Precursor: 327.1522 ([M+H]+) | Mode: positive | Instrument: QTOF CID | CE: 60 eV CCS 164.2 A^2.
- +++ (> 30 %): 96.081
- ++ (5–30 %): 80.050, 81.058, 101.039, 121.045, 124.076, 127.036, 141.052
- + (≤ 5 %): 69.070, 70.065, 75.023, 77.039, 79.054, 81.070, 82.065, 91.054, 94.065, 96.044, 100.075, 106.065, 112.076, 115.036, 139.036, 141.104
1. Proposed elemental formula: C16H20F2N2O3
2. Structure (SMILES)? NC(=O)CC1(O)CCCN(C(=O)CCc2cccc(F)c2F)C1
